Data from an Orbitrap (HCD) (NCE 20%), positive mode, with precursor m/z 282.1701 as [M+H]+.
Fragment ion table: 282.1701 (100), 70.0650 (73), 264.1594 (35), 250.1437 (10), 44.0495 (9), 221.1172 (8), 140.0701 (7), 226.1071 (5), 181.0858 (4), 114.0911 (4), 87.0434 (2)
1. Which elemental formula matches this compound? C15H23NO4
2. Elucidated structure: c1(OC)cc(OC)cc(OC)c1C1CCN(C)CC1O
